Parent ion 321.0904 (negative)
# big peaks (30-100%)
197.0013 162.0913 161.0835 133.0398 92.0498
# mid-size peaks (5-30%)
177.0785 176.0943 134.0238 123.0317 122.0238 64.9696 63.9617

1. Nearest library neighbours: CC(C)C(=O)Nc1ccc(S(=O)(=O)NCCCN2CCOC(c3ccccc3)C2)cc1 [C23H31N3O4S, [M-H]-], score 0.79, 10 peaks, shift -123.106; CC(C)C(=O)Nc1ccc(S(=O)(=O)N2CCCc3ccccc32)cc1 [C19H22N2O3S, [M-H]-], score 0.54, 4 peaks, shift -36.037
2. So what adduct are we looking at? [M-H]-
3. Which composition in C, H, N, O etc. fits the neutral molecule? C15H18N2O4S
4. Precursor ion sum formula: C15H17N2O4S-
5. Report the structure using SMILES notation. O=S(=O)(NCc1ccco1)c1ccc(NC(=O)CCC)cc1
6. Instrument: Orbitrap ID-X
7. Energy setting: NCE 60%
